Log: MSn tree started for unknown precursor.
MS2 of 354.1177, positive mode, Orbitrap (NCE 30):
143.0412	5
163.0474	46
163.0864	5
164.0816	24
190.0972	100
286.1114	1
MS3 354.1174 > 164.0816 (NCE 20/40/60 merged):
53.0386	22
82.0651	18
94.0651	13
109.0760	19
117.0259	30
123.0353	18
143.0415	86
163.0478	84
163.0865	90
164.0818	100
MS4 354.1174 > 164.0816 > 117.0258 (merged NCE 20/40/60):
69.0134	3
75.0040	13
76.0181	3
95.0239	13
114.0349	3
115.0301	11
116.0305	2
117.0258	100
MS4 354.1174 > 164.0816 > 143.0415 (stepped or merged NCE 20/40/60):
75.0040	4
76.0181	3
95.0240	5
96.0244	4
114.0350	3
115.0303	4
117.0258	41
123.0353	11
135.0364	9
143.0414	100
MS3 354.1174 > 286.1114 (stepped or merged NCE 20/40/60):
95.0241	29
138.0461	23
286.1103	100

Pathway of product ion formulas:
C15H15F3N5O2+ -(C7H5F3N2O)-> C8H10N3O+
1. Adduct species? [M+H]+
2. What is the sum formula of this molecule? C15H14F3N5O2
3. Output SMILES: Cc1ccc(-c2noc(C(C)n3ccc(C(F)(F)F)n3)n2)c(=O)n1C
